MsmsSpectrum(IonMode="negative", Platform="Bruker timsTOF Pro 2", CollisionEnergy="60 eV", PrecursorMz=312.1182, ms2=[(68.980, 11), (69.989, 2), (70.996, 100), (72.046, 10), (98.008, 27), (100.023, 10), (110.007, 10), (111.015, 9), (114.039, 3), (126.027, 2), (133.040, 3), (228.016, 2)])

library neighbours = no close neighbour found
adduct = [M-H]-
formula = C17H19N3OS
fragments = 111.015 C5H5NS-, 110.007 C5H4NS-, 100.023 C4H6NS-, 98.008 C4H4NS-, 72.046 C3H6NO-, 68.980 C3HS-
smiles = Cc1ncsc1CN(C)C(=O)CCc1c[nH]c2ccccc12
